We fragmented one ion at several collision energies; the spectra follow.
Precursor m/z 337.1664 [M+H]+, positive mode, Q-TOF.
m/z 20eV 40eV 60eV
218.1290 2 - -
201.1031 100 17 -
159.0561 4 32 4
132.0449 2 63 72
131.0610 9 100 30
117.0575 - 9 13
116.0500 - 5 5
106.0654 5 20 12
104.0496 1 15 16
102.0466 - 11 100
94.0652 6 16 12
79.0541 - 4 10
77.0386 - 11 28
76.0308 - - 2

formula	C19H20N4O2
smiles	o1nc(C(NC(=O)Nc2ccccc2)c2ccccc2)nc1CCC
